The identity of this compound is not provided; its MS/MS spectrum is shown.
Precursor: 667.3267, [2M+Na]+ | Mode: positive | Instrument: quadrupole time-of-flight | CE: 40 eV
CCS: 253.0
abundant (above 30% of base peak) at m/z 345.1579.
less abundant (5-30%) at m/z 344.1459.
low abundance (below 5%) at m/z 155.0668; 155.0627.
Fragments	345.1579 C20H22N2NaO2+
Formula	C20H22N2O2
Groups	amide, lactam, benzene ring
Smiles	CC1CC(C(=O)Nc2ccccc2Cc2ccccc2)CC(=O)N1
